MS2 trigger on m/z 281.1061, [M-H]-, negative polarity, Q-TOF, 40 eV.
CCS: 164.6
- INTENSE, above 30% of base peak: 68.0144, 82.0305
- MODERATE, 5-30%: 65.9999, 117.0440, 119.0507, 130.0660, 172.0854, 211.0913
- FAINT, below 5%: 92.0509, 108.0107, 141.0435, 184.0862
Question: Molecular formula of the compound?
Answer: C15H14N4O2
Question: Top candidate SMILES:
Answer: Cc1cnn(-c2ccccc2)c1NC(=O)Cc1ccon1
Question: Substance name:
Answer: N-(4-methyl-1-phenyl-1H-pyrazol-5-yl)-2-(1,2-oxazol-3-yl)acetamide
